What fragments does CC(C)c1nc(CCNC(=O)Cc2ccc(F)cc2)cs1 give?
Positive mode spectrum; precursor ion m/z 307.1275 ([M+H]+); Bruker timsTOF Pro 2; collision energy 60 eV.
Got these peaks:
83.0295=16 | 85.0108=17 | 94.0655=3 | 109.0451=100 "C7H6F+" | 112.0217=3 "C5H6NS+" | 126.0373=4 "C6H8NS+" | 127.0454=14 "C6H9NS+" | 138.0379=35 | 139.0454=32 "C7H9NS+" | 142.0692=21 | 154.0693=15
